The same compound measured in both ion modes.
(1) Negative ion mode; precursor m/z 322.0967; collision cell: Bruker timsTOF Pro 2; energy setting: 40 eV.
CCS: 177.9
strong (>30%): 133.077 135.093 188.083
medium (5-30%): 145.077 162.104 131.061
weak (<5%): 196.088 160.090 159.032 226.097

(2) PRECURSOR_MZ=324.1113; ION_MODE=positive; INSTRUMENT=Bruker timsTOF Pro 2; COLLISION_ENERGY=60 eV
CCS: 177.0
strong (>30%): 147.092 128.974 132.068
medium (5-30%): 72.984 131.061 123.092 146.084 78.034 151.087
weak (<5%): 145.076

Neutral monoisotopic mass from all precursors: 323.1040 from 322.0967 as [M-H]-, 323.1040 from 324.1113 as [M+H]+.
FORMULA	C15H18ClN3O3
FRAGMENTS	from the [M+H]+ precursor, 147.092 C9H11N2+, 132.068 C8H8N2+, 131.061 C8H7N2+, 128.974 C5H2ClO2+, 72.984 C3H2Cl+
SMILES	COC1CC(c2nc(C)c(C)[nH]2)N(C(=O)c2ccc(Cl)o2)C1
